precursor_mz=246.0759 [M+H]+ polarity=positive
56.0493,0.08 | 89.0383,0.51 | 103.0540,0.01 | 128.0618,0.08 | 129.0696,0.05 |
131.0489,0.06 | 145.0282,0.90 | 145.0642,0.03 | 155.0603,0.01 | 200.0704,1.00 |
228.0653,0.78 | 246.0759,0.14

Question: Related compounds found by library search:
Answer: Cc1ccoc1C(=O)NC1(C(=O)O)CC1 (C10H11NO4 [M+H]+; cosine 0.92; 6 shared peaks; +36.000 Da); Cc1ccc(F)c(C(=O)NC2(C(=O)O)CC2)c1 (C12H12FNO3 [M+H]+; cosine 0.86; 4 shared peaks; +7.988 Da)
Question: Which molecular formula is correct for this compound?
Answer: C13H11NO4
Question: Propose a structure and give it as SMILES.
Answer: O=C(NC1(C(=O)O)CC1)c1cc2ccccc2o1
Question: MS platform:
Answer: Orbitrap ID-X
Question: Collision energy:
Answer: NCE 15/20/60 merged
